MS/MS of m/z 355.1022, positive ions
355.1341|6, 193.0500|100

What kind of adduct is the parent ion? [M+H]+. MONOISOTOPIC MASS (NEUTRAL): 354.0951. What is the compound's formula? C16H18O9. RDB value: 8. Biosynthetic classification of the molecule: Polyketides > Chromanes > Chromones. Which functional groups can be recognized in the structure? phenol; alcohol; glycoside; benzene ring. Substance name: Undulatoside A. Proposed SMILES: Cc1cc(=O)c2c(O)cc(OC3OC(CO)C(O)C(O)C3O)cc2o1. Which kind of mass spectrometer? Orbitrap ID-X. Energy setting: NCE 20.
